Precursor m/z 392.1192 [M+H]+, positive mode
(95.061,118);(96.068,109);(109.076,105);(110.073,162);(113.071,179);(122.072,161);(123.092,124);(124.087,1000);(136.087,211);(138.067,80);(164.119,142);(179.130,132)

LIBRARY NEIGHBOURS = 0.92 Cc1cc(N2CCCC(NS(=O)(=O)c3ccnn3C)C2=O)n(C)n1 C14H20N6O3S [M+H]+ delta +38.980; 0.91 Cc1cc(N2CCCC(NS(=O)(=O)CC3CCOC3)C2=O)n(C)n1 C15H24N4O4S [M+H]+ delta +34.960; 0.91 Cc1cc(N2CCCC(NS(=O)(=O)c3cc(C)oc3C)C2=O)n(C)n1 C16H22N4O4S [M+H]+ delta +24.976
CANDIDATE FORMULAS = C17H18FN5O3S (+1.2 ppm), C23H19FNO2P (-4.7 ppm), C13H18FN5O8 (-5.2 ppm), C14H28Cl2NO5P (+9.5 ppm); 140 CHNOPSFCl formulas within 10 ppm
FORMULA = C17H18FN5O3S
SMILES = Cc1cc(N2CCCC(NS(=O)(=O)c3cccc(F)c3C#N)C2=O)n(C)n1
NAME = 2-cyano-N-[1-(1,3-dimethyl-1H-pyrazol-5-yl)-2-oxopiperidin-3-yl]-3-fluorobenzene-1-sulfonamide
INSTRUMENT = Bruker timsTOF Pro 2
COLLISION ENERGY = 60 eV
CCS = 186.5
